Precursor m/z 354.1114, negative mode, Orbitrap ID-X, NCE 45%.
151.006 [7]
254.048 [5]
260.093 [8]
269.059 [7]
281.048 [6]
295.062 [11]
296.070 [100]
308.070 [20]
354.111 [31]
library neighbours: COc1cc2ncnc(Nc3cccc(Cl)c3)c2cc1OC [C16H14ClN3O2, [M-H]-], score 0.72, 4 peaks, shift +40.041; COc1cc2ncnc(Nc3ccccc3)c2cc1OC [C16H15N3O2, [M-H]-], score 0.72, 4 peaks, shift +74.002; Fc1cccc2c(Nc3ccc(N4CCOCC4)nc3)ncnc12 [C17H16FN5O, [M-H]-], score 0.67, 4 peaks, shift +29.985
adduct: [M-H]-
candidate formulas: C13H18ClF4N5 (0.0 ppm), C18H17F4NO2 (-2.4 ppm), C17H18N5O2P (-3.2 ppm), C13H23F2N3O2S2 (-3.7 ppm), C18H18ClN5O (-3.7 ppm); 41 CHNOPSFCl formulas within 5 ppm
formula: C18H18ClN5O
fragments: 308.070 C16H11ClN5-; 296.070 C15H11ClN5-
class: Aniline and substituted anilines
smiles: OCCCNc1cc(-c2ccnc(Nc3cccc(Cl)c3)n2)ccn1
